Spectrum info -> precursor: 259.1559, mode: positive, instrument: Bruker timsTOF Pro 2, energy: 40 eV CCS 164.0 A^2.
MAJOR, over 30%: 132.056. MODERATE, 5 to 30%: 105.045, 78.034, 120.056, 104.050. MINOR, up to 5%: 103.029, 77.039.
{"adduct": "[M+H]+", "candidate_formulas": "C6H20ClFN8 (+1.1 ppm), C14H18N4O (+2.2 ppm), C11H19FN4O2 (-2.2 ppm), C14H26S2 (+4.0 ppm), C13H22O5 (+7.4 ppm); 10 CHNOPSFCl formulas within 10 ppm", "formula": "C14H18N4O", "precursor_ion": "C14H19N4O+", "smiles": "CC1CC(CNC(=O)Cn2ncc3cccnc32)C1"}
